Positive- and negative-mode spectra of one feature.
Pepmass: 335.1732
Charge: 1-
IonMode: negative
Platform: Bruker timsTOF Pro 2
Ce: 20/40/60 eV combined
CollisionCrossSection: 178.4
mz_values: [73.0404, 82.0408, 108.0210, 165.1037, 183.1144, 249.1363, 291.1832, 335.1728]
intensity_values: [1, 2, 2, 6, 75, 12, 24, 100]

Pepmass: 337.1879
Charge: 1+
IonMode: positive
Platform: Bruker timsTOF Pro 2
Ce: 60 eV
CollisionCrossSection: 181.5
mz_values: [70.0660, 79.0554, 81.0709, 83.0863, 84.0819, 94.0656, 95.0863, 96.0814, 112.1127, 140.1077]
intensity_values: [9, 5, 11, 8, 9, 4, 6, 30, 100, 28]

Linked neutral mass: 336.1805 from 335.1732 as [M-H]-; 336.1806 from 337.1879 as [M+H]+
Formula	C16H24N4O4
Fragments	from the [M+H]+ precursor, 140.1077 C8H14NO+, 112.1127 C7H14N+, 96.0814 C6H10N+, 81.0709 C6H9+, 70.0660 C4H8N+
Smiles	CC(C)(C(=O)O)n1ccc(NC(=O)CN2CCCCCCC2=O)n1
